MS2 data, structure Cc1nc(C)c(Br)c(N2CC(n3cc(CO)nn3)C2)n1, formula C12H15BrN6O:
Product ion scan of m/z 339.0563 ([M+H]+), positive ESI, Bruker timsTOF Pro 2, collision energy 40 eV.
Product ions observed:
240.014:12 "C9H11BrN3+"
225.998:32 "C8H9BrN3+"
225.003:14 "C9H10BrN2+"
213.998:100 "C7H9BrN3+"
213.003:27 "C8H10BrN2+"
201.998:38 "C6H9BrN3+"
186.987:8 "C6H8BrN2+"
185.978:10 "C6H7BrN2+"
172.971:10 "C5H6BrN2+"
162.103:58 "C9H12N3+"
161.096:21
160.971:7
160.087:28 "C9H10N3+"
145.960:8
135.093:14
131.945:51
121.077:10
108.069:10 "C6H8N2+"
82.029:6
